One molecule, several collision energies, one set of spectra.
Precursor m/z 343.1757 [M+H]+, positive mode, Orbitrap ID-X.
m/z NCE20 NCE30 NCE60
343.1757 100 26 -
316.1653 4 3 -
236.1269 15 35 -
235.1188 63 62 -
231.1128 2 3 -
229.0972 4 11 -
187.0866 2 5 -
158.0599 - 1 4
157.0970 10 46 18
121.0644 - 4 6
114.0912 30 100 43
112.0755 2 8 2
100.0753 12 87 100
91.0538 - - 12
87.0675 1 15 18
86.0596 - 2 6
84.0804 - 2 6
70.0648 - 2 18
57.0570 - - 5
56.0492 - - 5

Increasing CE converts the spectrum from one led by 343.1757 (C18H23N4O3+) to one led by 100.0753 (C5H10NO+).
Assign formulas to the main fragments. 235.1188 C11H15N4O2+, 229.0972 C13H13N2O2+, 114.0912 C6H12NO+, 100.0753 C5H10NO+, 91.0538 C7H7+, 70.0648 C4H8N+
From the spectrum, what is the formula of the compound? C18H22N4O3
Annotated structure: Cc1ccccc1OCc1nc(C#N)c(NCCN2CCOCC2)o1
